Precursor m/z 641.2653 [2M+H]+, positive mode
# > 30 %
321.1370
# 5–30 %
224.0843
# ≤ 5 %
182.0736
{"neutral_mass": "320.1292", "formula": "C17H21ClN2O2", "fragments": "321.1370 C17H22ClN2O2+, 224.0843 C12H15ClNO+, 182.0736 C10H13ClN+", "name": "6-(2-{3-[(2-chlorophenyl)methyl]azetidin-1-yl}-2-oxoethyl)piperidin-2-one", "smiles": "O=C1CCCC(CC(=O)N2CC(Cc3ccccc3Cl)C2)N1", "instrument": "Bruker timsTOF Pro 2", "collision_energy": "40 eV", "ccs": "247.8"}
